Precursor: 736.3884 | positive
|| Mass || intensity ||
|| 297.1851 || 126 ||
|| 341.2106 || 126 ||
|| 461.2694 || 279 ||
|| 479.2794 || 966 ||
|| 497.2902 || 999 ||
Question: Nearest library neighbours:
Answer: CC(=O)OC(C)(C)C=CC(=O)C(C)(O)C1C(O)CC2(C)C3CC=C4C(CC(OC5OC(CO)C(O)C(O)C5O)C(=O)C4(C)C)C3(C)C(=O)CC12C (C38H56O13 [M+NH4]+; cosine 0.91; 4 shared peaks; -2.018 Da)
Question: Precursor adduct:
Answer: [M+NH4]+
Question: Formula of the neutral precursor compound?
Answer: C38H54O13
Question: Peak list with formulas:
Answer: 497.2902 C30H41O6+; 479.2794 C30H39O5+; 461.2694 C30H37O4+
Question: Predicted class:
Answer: Steroids and steroid derivatives / Steroidal glycosides
Question: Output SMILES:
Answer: CC(=O)OC(C)(C)C=CC(=O)C(C)(O)C1C(O)CC2(C)C3CC=C4C(C=C(OC5OC(CO)C(O)C(O)C5O)C(=O)C4(C)C)C3(C)C(=O)CC12C
Question: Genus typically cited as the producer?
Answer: Citrullus
Question: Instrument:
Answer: Orbitrap ID-X
Question: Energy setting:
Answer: 20% (normalized)
